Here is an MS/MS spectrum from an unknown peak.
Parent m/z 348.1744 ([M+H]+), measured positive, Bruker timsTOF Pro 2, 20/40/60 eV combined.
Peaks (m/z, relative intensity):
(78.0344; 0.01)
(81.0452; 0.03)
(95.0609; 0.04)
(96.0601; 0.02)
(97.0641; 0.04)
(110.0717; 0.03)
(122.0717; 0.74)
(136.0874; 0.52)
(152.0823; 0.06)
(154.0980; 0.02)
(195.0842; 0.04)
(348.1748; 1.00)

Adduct [M+H]+ -> M = 348.1744 - 1.0073 = 347.1671 Da
Of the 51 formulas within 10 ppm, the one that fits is C18H25N3O2S (+1.1 ppm, RDBE 8).
Fragments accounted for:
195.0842 C11H15OS+, loss of C7H11N3O
136.0874 C7H10N3+, loss of C11H16O2S
122.0717 C6H8N3+, loss of C12H18O2S
110.0717 C5H8N3+, loss of C13H18O2S
The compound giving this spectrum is 3-[(5-tert-butyl-2-methylbenzenesulfonyl)methyl]-4-cyclopropyl-5-methyl-4H-1,2,4-triazole, C18H25N3O2S, SMILES Cc1ccc(C(C)(C)C)cc1S(=O)(=O)Cc1nnc(C)n1C1CC1.
